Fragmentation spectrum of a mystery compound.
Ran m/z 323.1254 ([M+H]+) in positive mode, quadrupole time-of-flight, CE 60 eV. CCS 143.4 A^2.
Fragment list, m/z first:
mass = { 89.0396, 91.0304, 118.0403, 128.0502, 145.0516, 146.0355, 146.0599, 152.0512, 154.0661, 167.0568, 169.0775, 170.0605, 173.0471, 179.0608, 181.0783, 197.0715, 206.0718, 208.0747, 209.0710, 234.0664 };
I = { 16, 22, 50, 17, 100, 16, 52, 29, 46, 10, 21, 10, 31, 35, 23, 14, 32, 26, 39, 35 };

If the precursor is [M+H]+, then M = 323.1254 - 1.0073 = 322.1181 Da.
Got 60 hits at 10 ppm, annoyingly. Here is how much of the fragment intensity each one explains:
C16H14N6O2 +0.9 ppm, 100%
C13H15FN6O3 -2.6 ppm, 79%
C11H15ClN10 +3.6 ppm, 89%
m/z 206.0718 is explained by C16H14N6O2 as C13H8N3+; no subformula of C11H15ClN10 matches it.
The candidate C16H14N6O2 wins on explained fragment intensity; error +0.9 ppm, RDBE 13.
So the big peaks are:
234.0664 C14H8N3O+, loss of C2H7N3O
209.0710 C13H9N2O+, loss of C3H6N4O
179.0608 C12H7N2+, loss of C4H8N4O2
146.0599 C9H8NO+, loss of C7H7N5O
145.0516 C7H5N4+, loss of C9H10N2O2
Which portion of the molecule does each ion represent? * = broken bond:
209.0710 *c1ccc(C)c(NC(=O)c2ccnc(*)c2)c1
145.0516 *c1ccnc(-n2cncn2)c1
Conclusion: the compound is Cc1ccc(C(N)=O)cc1NC(=O)c1ccnc(-n2cncn2)c1, formula C16H14N6O2.
